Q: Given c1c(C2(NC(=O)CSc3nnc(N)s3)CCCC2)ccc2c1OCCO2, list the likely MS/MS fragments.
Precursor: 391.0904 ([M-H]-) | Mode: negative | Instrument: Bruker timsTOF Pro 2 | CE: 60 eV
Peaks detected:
m_z:341.104; height:5 | m_z:244.096; height:43 | m_z:214.088; height:23; ion:C13H12NO2- | m_z:122.035; height:39 | m_z:66.007; height:100
